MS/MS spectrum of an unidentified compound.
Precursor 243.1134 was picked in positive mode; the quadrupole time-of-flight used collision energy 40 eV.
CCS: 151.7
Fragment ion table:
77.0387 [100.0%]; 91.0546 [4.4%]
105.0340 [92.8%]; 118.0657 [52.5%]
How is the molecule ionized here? [M+H]+. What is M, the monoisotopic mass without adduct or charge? 242.1055. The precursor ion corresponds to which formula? C14H15N2O2+. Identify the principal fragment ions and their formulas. 118.0657 C8H8N+; 105.0340 C7H5O+; 77.0387 C6H5+. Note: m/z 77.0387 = C6H5+. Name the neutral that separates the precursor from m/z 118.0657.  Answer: C6H7NO2. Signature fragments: 105.0340 = benzoyl; 77.0387 = phenyl. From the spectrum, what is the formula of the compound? C14H14N2O2. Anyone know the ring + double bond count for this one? 9. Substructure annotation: amide; methoxy; benzene ring; pyridine. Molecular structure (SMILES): COc1cccc(N(C)C(=O)c2ccccc2)n1. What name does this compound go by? N-(6-methoxypyridin-2-yl)-N-methylbenzamide.
